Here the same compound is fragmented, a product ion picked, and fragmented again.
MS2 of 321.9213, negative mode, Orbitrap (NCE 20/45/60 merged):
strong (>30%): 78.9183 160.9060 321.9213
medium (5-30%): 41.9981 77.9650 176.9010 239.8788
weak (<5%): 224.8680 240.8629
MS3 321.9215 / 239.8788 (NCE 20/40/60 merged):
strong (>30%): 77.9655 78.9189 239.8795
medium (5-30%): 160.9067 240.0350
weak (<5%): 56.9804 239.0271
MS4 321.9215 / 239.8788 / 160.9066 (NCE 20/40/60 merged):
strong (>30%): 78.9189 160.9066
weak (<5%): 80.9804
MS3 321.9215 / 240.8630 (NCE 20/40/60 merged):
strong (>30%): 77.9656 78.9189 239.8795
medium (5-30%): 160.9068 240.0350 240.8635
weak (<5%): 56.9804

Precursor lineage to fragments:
C9H9BrNO3S2-, minus C5H6O gives C4H3BrNO2S2-, minus HNO2S gives C4H2BrS-
{"adduct": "[M-H]-", "formula": "C9H10BrNO3S2", "smiles": "CC1(C(=O)NS(=O)(=O)c2cc(Br)cs2)CC1"}
